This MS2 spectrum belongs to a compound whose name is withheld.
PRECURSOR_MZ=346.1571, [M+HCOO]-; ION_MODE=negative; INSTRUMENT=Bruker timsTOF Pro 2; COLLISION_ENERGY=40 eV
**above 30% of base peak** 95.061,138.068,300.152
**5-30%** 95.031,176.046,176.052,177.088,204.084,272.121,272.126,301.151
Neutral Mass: 301.1590
Formula: C17H20FN3O
Groups: amide; benzene ring; pyrazole; aryl fluoride
Smiles: Cc1c(C(=O)NC(c2ccc(F)cc2)C2CCC2)cnn1C
